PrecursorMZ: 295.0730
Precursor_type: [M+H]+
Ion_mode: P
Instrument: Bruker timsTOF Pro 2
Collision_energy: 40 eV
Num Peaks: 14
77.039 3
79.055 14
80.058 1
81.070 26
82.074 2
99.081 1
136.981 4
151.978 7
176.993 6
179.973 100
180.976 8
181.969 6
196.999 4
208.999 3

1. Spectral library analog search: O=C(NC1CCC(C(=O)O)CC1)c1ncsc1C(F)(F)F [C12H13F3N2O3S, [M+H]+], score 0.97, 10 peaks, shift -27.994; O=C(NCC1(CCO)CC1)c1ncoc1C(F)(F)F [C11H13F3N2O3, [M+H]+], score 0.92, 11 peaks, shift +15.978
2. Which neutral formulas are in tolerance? C12H17F2O2PS (+0.8 ppm), C11H13F3N2O2S (+2.5 ppm), C16H10F4O (-3.6 ppm), C11H16F2N2OS2 (-5.1 ppm), C5H14Cl2F2N8 (-10.0 ppm); 54 CHNOPSFCl formulas within 10 ppm
3. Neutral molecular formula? C11H13F3N2O2S
4. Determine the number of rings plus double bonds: 5
5. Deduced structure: O=C(NCC1CCCCO1)c1ncsc1C(F)(F)F
